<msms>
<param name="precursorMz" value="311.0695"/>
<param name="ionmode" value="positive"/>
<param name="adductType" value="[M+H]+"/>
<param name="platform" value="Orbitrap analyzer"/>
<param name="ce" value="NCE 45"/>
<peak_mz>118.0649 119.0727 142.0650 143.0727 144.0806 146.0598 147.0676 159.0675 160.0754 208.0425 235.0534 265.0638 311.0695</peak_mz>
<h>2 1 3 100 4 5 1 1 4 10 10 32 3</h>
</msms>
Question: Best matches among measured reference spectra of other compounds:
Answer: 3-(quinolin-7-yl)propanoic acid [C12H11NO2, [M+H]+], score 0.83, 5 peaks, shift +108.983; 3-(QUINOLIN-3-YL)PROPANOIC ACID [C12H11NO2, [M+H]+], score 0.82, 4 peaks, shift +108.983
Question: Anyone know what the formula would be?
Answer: C13H14N2O5S
Question: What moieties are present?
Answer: carboxylic acid; alcohol; sulfonamide; benzene ring; pyridine
Question: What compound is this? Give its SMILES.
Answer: Cc1ccc(S(=O)(=O)NCC(O)C(=O)O)c2cccnc12
Question: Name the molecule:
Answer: (2S)-2-hydroxy-3-(8-methylquinoline-5-sulfonamido)propanoic acid
